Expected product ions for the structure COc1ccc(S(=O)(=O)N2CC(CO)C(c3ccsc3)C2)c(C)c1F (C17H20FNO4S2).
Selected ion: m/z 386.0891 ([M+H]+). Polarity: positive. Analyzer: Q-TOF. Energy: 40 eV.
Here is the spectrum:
97.011:87 109.045:148 137.042:97 139.056:999 155.051:319 167.062:108 203.018:290
Collision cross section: 183.9
